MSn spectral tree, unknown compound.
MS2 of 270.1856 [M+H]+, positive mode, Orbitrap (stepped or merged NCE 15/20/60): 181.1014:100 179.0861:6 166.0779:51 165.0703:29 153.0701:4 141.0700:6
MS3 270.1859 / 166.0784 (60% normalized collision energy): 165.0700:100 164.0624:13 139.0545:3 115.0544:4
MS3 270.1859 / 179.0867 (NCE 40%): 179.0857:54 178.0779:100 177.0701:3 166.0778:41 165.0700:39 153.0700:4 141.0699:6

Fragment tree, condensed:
C18H24NO+, minus C5H14NO gives C13H10+
C18H24NO+, minus C4H13NO gives C14H11+
1. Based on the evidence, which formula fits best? C18H23NO
2. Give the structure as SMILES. Cc1ccccc1C(OCCN(C)C)c1ccccc1
3. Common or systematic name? Lopac-O-3752
